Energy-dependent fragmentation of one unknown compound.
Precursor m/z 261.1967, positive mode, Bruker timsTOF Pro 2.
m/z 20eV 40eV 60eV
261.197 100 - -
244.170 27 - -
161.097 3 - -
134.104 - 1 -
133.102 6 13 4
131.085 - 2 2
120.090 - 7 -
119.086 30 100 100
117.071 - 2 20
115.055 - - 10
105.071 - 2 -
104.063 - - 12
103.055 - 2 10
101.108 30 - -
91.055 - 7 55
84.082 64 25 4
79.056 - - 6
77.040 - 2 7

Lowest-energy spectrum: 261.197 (C16H25N2O+) on top. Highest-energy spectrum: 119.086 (C9H11+) on top.
Question: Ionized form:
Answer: [M+H]+
Question: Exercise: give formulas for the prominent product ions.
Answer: 244.170 C16H22NO+; 133.102 C10H13+; 119.086 C9H11+; 117.071 C9H9+; 104.063 C8H8+; 101.108 C5H13N2+; 91.055 C7H7+; 84.082 C5H10N+
Question: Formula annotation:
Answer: C16H24N2O
Question: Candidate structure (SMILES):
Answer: Cc1ccc(CCC(=O)N2CCC(N)CC2)c(C)c1
Question: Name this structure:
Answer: 1-(4-aminopiperidin-1-yl)-3-(2,4-dimethylphenyl)propan-1-one
